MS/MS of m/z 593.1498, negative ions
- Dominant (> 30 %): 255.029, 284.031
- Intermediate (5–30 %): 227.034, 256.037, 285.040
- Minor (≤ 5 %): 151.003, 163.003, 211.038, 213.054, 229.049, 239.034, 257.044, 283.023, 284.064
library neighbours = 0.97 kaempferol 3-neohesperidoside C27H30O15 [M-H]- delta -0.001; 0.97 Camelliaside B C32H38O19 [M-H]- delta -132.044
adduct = [M-H]-
neutral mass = 594.1585
candidate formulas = C23H33F6N2O3PS2 (-0.6 ppm), C22H31ClN4O13 (-0.9 ppm), C27H30O15 (-2.3 ppm), C17H33ClFN8O8PS (+3.1 ppm); 448 CHNOPSFCl formulas within 5 ppm
formula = C27H30O15
rdbe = 13
np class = Shikimates and Phenylpropanoids > Flavonoids > Flavonols
smiles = c12cc(O)cc(O)c1c(=O)c(OC1OC(C)C(O)C(O)C1OC1OC(CO)C(O)C(O)C1O)c(-c1ccc(O)cc1)o2
name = Kaempferol-3-O-glucosyl(1-2)rhamnoside
instrument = Orbitrap ID-X
collision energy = NCE 60
